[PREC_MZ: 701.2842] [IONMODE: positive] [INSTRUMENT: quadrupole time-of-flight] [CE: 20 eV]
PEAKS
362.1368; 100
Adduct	[2M+Na]+
Formula	C20H21NO4
Fragments	362.1368 C20H21NNaO4+
